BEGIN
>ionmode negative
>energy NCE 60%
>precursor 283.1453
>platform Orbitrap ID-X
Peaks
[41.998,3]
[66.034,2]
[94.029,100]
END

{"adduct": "[M-H]-", "neutral_mass": "284.1525", "candidate_formulas": "C17H20N2O2 (+0.3 ppm), C7H18F2N8O2 (+1.8 ppm), C12H20F4N2O (+4.9 ppm); 12 CHNOPSFCl formulas within 5 ppm", "formula": "C17H20N2O2", "smiles": "CC(C)(C)C(NC(=O)c1cccc(=O)[nH]1)c1ccccc1", "name": "N-(2,2-dimethyl-1-phenylpropyl)-6-oxo-1,6-dihydropyridine-2-carboxamide"}
